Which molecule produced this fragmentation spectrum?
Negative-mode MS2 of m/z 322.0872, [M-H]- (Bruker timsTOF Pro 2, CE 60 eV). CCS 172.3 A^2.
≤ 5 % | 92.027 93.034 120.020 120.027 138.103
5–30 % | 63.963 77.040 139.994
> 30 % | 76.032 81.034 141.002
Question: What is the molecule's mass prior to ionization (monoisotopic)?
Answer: 323.0940
Question: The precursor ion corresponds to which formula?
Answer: C14H16N3O4S-
Question: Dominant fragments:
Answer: 141.002 C6H5O2S-; 77.040 C6H5-; 76.032 C6H4-
Question: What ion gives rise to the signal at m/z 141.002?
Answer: C6H5O2S-
Question: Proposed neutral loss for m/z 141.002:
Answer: C8H11N3O2
Question: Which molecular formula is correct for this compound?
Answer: C14H17N3O4S
Question: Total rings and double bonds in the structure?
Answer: 8
Question: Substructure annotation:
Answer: carboxylic acid; aniline nitrogen; sulfonamide; benzene ring; pyrazole
Question: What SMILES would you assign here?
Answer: CC(C)(C)n1cc(NS(=O)(=O)c2ccc(C(=O)O)cc2)cn1
